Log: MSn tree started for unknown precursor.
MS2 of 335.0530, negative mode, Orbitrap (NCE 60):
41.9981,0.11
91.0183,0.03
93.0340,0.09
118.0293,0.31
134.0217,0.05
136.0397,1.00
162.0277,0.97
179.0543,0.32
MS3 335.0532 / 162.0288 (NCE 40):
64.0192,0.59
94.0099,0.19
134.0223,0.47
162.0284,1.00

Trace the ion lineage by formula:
C12H11ClF3N4O2-, minus C7H8ClNO2 gives C5H3F3N3-
adduct: [M+Cl]-
formula: C12H11F3N4O2
smiles: CC(NC(=O)c1ccccc1O)c1nc(C(F)(F)F)n[nH]1
